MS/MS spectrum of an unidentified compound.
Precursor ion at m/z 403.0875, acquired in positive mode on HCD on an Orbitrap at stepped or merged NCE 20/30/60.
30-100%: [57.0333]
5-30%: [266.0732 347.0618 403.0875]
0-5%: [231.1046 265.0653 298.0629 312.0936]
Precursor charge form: [M+H]+
Anyone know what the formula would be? C20H19ClN2O3S
What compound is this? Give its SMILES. c1(Cl)ccc(-c2cc(C(=O)CC)c(C)n2-c2ccc(S(N)(=O)=O)cc2)cc1
